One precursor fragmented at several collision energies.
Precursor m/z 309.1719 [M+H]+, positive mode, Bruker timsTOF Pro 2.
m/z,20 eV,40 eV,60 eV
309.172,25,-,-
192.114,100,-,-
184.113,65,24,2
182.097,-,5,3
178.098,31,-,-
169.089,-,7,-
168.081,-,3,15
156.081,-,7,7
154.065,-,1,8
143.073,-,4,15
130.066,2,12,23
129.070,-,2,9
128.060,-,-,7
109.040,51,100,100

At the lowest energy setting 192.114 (C10H14N3O+) is the base peak; at the highest, 109.040 (C5H5N2O+) is.
- Provide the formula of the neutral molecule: C18H20N4O
- Give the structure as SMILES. Cn1nccc1C(=O)N1CCCCC1c1cc2ccccc2[nH]1
- Chemical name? 2-[1-(1-methyl-1H-pyrazole-5-carbonyl)piperidin-2-yl]-1H-indole
